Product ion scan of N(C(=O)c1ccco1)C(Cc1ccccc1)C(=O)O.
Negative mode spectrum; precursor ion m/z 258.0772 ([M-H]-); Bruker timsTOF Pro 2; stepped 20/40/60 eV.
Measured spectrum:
258.0781:999 214.0879:858 67.0191:451 91.0555:277 147.0451:236 122.0245:211 95.0142:182 123.0323:93
